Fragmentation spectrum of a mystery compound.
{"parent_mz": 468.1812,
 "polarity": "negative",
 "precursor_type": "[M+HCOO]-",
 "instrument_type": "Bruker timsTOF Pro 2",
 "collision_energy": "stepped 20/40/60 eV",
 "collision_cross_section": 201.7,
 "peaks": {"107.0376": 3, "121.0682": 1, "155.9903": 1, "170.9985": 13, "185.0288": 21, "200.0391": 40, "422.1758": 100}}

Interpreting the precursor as [M+HCOO]- gives M = 468.1812 - 44.9982, i.e. 423.1830 Da.
Mass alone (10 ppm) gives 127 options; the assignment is C20H29N3O5S, error +0.5 ppm, RDBE 8.
How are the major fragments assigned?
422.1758 C20H28N3O5S-, loss of formic acid from the adduct (CH2O2)
200.0391 C8H10NO3S-, loss of C13H20N2O4
185.0288 C8H9O3S-, loss of C13H21N3O4
107.0376 C6H5NO-, loss of C15H25N2O6S
Suggested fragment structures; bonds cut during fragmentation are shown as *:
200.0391 *N(*)S(=O)(=O)c1ccc(OCC)cc1
185.0288 *S(=O)(=O)c1ccc(OCC)cc1
Pretty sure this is CCOc1ccc(S(=O)(=O)N2CCC(C(=O)NC3C(=O)NCCC3C)CC2)cc1 - formula checks out as C20H29N3O5S.
